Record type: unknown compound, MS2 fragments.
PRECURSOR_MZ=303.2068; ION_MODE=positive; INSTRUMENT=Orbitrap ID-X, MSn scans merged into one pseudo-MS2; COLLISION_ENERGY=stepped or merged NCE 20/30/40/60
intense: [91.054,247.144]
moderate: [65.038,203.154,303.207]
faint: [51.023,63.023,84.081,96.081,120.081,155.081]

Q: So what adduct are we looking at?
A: [M+H]+
Q: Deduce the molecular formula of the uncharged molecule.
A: C18H26N2O2
Q: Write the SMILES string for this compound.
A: CC(C)(C)OC(=O)N1CCC2(CN(Cc3ccccc3)C2)C1
